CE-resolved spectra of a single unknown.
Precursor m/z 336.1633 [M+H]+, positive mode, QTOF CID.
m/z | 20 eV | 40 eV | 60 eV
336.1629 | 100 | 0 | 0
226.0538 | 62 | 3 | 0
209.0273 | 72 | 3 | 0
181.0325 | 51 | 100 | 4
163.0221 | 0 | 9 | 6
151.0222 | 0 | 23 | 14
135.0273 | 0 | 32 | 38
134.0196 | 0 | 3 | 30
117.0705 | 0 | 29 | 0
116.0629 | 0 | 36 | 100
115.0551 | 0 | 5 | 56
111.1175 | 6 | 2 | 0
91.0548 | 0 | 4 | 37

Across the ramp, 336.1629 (C18H26NO3S+) is the base peak at the low end and 116.0629 (C9H8+) at the high end.
1. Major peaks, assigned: 226.0538 C10H12NO3S+; 209.0273 C10H9O3S+; 181.0325 C9H9O2S+; 151.0222 C8H7OS+; 135.0273 C8H7S+; 134.0196 C8H6S+; 117.0705 C9H9+; 116.0629 C9H8+
2. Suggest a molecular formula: C18H25NO3S
3. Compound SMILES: C1(C)CCC(NC(=O)C2CCS(=O)(=O)c3ccccc32)CC1C
